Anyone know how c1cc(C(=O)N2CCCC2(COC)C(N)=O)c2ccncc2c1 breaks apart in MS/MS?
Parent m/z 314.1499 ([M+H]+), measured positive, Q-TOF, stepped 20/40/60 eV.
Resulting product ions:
102.046, 3%; 103.054, 4%; 114.092, 5% C6H12NO+; 128.050, 7% C9H6N+; 129.058, 76% C9H7N+; 156.045, 8% C10H6NO+; 158.060, 32% C10H8NO+; 314.150, 100% C17H20N3O3+.
Ion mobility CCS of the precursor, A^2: 173.7
